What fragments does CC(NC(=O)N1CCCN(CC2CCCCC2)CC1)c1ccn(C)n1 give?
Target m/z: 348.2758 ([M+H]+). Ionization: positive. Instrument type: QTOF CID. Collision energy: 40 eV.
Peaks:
s over 30%: 109.0763, 197.2018 | m 5 to 30%: 169.1703, 195.1498 | w up to 5%: 97.1016, 101.1076, 126.1281, 140.1439, 154.1595, 195.1861, 223.1807
CCS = 185.4
